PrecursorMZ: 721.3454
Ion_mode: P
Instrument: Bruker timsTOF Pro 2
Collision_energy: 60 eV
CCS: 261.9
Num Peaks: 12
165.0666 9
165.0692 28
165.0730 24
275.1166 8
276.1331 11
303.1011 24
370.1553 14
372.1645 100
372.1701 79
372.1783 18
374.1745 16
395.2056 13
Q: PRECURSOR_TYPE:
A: [2M+Na]+
Q: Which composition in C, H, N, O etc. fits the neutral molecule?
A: C21H23N3O2
Q: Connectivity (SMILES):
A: CN(C(=O)CNC(=O)C1CCCN1)C1c2ccccc2-c2ccccc21
Q: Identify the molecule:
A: N-(9H-fluoren-9-yl)-N-methyl-2-[(pyrrolidin-2-yl)formamido]acetamide
